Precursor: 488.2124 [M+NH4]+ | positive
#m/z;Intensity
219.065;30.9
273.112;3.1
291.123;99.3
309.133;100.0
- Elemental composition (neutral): C22H30O11
- Peak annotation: 309.133 C16H21O6+, 291.123 C16H19O5+, 273.112 C16H17O4+, 219.065 C12H11O4+
- Classify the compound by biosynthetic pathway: Shikimates and Phenylpropanoids / Coumarins / Simple coumarins
- Anyone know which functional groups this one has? alcohol, methoxy, glycoside, benzene ring
- Propose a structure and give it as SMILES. OC1C(CO)OC(OC(C)(C)C(O)Cc2c(OC)cc3oc(=O)ccc3c2OC)C(O)C1O
- Where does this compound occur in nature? Toddalia asiatica
- Instrument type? Orbitrap ID-X
- Which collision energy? NCE 15
